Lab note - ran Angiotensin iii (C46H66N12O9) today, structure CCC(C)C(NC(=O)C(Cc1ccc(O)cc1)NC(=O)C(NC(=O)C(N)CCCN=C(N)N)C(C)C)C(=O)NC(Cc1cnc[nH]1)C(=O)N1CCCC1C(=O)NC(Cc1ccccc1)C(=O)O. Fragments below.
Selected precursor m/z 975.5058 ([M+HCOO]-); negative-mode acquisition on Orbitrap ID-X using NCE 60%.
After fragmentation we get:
**30-100%** 91.055 [C7H7-] 93.045 113.072 119.050 [C8H7O-] 137.072 147.045 [C9H7O2-] 151.087 155.082 217.134 [C13H17N2O-] 229.166 261.123 [C14H17N2O3-]
**5-30%** 130.098 136.051 169.098 172.109 186.124 188.119 211.156 [C10H19N4O-] 268.178 286.188
